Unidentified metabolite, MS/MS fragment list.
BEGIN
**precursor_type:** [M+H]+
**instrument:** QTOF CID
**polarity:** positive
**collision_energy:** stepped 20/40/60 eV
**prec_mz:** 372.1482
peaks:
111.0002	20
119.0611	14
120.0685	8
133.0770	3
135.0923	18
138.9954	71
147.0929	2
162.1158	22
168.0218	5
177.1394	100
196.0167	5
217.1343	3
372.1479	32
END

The [M+H]+ assignment implies a neutral mass of 372.1482 - 1.0073 = 371.1409 Da.
How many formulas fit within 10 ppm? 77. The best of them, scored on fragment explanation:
C13H22ClN9S +0.5 ppm, 100%
C15H19F2N5O4 +1.1 ppm, 100%
C20H22ClN3O2 +2.3 ppm, 100%
NOTE: C20H22ClN3O2 and C13H22ClN9S tie on coverage -> reporting C20H22ClN3O2 (+2.3 ppm, RDBE 11)
What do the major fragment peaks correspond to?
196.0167 C9H7ClNO2+, loss of C11H16N2
177.1394 C11H17N2+, loss of C9H6ClNO2
168.0218 C8H7ClNO+, loss of C12H16N2O
162.1158 C10H14N2+, loss of C10H9ClNO2
138.9954 C7H4ClO+, loss of C13H19N3O
135.0923 C8H11N2+, loss of C12H12ClNO2
120.0685 C7H8N2+, loss of C13H15ClNO2
119.0611 C7H7N2+, loss of C13H16ClNO2
111.0002 C6H4Cl+, loss of C14H19N3O2
Solution: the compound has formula C20H22ClN3O2 and SMILES CC1CN(C)c2ccccc2N(C(=O)CNC(=O)c2cccc(Cl)c2)C1.
Stereochemistry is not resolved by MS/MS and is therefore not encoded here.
